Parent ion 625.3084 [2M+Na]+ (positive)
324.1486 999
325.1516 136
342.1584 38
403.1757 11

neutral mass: 301.1590
formula: C17H20FN3O
fragments: 324.1486 C17H20FN3NaO+
instrument: Bruker timsTOF Pro 2
collision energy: 20 eV
ccs: 263.6
